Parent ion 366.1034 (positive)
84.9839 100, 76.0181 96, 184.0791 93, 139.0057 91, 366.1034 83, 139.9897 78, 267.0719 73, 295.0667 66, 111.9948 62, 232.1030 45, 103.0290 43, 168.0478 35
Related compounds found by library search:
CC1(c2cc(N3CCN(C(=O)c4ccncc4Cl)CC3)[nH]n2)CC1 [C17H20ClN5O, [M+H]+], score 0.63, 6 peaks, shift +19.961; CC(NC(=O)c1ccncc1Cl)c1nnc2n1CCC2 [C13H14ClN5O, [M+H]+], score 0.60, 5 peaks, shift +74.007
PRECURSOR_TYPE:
[M+H]+
State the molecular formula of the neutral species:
C17H20ClN3O2S
Identify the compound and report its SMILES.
CC(C)(C)c1csc(C2CN(C(=O)c3ccncc3Cl)CCO2)n1
MS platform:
Orbitrap ID-X, MSn scans merged into one pseudo-MS2
Which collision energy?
merged NCE 20/40/45/60
